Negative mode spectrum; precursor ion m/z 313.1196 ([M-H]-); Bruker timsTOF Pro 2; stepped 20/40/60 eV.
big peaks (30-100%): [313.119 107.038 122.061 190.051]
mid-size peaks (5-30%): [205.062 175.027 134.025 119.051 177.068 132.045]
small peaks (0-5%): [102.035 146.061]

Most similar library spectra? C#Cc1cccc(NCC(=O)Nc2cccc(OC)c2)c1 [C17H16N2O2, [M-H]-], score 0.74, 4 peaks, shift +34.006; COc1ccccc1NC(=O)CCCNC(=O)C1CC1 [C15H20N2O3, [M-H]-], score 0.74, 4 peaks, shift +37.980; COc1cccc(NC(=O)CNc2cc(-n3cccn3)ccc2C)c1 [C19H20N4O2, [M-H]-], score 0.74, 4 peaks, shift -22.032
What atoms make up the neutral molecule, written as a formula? C17H18N2O4
Give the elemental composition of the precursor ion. C17H17N2O4-
Which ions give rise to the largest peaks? 205.062 C10H9N2O3-; 190.051 C10H8NO3-; 177.068 C9H9N2O2-; 175.027 C9H5NO3-; 134.025 C7H4NO2-; 122.061 C7H8NO-; 119.051 C8H7O-; 107.038 C6H5NO-
Q: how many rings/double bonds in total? 10
SMILES: COc1cccc(NC(=O)CNC(=O)c2ccccc2OC)c1
